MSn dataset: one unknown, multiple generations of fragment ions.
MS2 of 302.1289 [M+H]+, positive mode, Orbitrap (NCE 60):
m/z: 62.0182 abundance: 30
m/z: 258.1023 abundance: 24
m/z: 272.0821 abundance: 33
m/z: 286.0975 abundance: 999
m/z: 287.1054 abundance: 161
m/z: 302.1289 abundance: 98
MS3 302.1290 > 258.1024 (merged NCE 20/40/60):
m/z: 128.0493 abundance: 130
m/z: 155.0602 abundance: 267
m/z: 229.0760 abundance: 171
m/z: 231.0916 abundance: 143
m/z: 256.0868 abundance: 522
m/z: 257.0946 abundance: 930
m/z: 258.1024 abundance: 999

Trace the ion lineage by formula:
C19H16N3O+ -(C2H4O)-> C17H12N3+
Formula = C19H15N3O
Class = Organoheterocyclic compounds / Diazanaphthalenes
Smiles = CN1C2=C3N=c4ccccc4=C3CCN2C(=O)c2ccccc21
Name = Dehydroevodiamine
Main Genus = Tetradium
